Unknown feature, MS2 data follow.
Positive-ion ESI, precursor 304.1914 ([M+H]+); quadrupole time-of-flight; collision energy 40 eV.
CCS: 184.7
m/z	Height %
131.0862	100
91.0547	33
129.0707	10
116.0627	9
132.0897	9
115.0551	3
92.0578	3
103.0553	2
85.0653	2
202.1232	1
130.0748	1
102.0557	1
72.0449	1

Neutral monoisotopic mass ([M+H]+): 304.1914 - 1.0073 = 303.1841 Da
formula_candidates=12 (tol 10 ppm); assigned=C18H25NO3; error=+2.2 ppm; rdbe=7
Product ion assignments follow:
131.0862 C10H11+, loss of C8H15NO3
129.0707 C10H9+, loss of C8H17NO3
116.0627 C9H8+, loss of C9H18NO3
115.0551 C9H7+, loss of C9H19NO3
91.0547 C7H7+, loss of C11H19NO3; benzyl/tropylium
Spectrum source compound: O=C(CCOC1CCOCC1)NC1CC(c2ccccc2)C1, C18H25NO3.
